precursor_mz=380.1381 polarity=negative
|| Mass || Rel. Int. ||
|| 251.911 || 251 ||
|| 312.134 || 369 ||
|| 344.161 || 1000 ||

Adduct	[M+Cl]-
Formula	C18H23N3O4
Rdbe	9
Smiles	CCC(CC)n1nccc1C(=O)NC(C(=O)OC)c1cccc(O)c1
Instrument	Orbitrap ID-X
Collision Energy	NCE 20%
